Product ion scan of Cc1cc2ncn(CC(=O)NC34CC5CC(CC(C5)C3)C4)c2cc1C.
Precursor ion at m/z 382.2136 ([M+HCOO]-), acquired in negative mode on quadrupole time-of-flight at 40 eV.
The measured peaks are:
m/z:336.208 i:100 ion:C21H26N3O-, m/z:159.093 i:52 ion:C10H11N2-, m/z:145.077 i:5 ion:C9H9N2-, m/z:157.077 i:5 ion:C10H9N2-
